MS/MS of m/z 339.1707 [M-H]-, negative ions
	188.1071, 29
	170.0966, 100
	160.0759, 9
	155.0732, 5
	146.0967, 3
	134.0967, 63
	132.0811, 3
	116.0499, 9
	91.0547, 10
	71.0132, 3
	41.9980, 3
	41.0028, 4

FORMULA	C20H24N2O3
FRAGMENTS	188.1071 C12H14NO-; 170.0966 C12H12N-; 160.0759 C10H10NO-; 134.0967 C9H12N-; 91.0547 C7H7-
SMILES	CCc1cccc(C)c1NC(=O)CC(NCc1ccccc1)C(=O)O
INSTRUMENT	Orbitrap ID-X
COLLISION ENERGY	60% (normalized)
